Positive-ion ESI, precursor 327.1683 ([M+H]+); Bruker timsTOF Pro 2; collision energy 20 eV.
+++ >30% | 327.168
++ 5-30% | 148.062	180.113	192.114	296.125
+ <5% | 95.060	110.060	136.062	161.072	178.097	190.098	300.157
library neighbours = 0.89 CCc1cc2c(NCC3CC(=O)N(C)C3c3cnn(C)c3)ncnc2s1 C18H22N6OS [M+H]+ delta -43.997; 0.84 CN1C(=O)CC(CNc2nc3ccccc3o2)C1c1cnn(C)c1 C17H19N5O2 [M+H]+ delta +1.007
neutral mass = 326.1604
formula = C15H18N8O
fragments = 192.114 C10H14N3O+, 180.113 C9H14N3O+, 148.062 C6H6N5+
rdbe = 11
smiles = CN1C(=O)CC(CNc2ncnc3[nH]ncc23)C1c1cnn(C)c1
